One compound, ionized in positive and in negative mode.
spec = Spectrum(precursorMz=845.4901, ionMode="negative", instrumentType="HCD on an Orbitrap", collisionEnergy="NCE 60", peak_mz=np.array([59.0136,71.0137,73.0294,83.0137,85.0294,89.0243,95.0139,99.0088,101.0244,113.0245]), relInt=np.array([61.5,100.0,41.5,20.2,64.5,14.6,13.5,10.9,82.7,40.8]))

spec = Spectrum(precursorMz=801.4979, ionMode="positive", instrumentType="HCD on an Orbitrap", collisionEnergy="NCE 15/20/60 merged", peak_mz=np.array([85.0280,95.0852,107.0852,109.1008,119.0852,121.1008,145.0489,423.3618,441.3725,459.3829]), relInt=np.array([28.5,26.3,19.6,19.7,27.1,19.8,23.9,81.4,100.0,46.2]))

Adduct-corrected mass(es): 800.4919 from 845.4901 as [M+HCOO]-; 800.4906 from 801.4979 as [M+H]+.
Formula: C42H72O14
Fragments: from the [M+HCOO]- precursor, 101.0244 C4H5O3-, 85.0294 C4H5O2-, 73.0294 C3H5O2-, 71.0137 C3H3O2-, 59.0136 C2H3O2-
Class: Steroids and steroid derivatives / Steroidal glycosides
Name: Mogroside II-A2
Smiles: CC(CCC(O)C(C)(C)O)C1CCC2(C)C3CC=C4C(CCC(OC5OC(COC6OC(CO)C(O)C(O)C6O)C(O)C(O)C5O)C4(C)C)C3(C)C(O)CC12C
